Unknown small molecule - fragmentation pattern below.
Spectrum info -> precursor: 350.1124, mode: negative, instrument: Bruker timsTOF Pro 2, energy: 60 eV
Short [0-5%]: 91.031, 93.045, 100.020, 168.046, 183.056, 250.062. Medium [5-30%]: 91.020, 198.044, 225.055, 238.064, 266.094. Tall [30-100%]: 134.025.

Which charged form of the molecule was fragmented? [M-H]-
Composition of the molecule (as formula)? C17H16F3N3O2
Give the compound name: 6-(cyclopropylamino)-N-[3-(2,2,2-trifluoroethoxy)phenyl]pyridine-3-carboxamide
Deduced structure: O=C(Nc1cccc(OCC(F)(F)F)c1)c1ccc(NC2CC2)nc1
